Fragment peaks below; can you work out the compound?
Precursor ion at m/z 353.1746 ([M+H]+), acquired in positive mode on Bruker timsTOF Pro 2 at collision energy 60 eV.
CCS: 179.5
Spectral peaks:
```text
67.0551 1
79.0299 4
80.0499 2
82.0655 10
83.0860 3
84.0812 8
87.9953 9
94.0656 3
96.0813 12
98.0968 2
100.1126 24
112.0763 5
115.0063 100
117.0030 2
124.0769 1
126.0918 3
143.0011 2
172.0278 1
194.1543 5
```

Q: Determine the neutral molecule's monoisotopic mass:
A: 352.1666
Q: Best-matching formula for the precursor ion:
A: C17H26ClN4O2+
Q: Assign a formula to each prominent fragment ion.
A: 194.1543 C12H20NO+, 115.0063 C4H4ClN2+, 112.0763 C6H10NO+, 100.1126 C6H14N+, 96.0813 C6H10N+, 84.0812 C5H10N+, 82.0655 C5H8N+, 79.0299 C4H3N2+
Q: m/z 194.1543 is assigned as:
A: C12H20NO+
Q: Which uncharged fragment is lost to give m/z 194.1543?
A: C5H6ClN3O
Q: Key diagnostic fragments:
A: 84.0812 = tetrahydropyridinium (piperidine type)
Q: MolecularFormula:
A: C17H25ClN4O2
Q: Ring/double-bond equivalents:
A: 7
Q: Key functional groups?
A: amide, piperidine, pyrazole, aryl chloride
Q: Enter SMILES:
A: CC1CCCN(C(=O)C2CCN(C(=O)Cn3cc(Cl)cn3)CC2)C1
